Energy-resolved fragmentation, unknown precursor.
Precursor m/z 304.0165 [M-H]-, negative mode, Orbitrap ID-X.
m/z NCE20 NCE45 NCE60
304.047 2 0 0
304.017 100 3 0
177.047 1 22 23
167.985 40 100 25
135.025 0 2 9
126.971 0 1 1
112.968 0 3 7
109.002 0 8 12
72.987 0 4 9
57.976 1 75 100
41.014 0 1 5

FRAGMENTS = 167.985 C3HF3N3S-
FORMULA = C11H7F4N3OS
SMILES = c1cc(F)ccc1CC(=O)Nc1nnc(C(F)(F)F)s1
